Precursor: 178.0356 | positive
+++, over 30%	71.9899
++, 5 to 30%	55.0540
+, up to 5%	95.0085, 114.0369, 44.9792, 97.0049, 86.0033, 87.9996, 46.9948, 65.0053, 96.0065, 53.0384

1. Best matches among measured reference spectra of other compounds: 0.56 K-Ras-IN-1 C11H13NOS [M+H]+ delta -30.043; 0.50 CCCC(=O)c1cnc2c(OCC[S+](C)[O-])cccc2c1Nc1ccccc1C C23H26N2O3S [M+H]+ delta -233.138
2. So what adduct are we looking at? [M+H]+
3. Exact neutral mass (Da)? 177.0282
4. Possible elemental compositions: C6H11NOS2 (+0.7 ppm), C6H3N5O2 (-2.0 ppm)
5. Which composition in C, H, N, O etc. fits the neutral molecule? C6H11NOS2
6. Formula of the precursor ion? C6H12NOS2+
7. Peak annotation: 71.9899 C2H2NS+; 55.0540 C4H7+
8. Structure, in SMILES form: C[S+]([O-])CCCCN=C=S
9. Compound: 4-Methylsulfinylbutyl isothiocyanate
10. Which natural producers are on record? Brassica oleracea, Raphanus sativus and others
11. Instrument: Orbitrap ID-X
12. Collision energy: NCE 60%
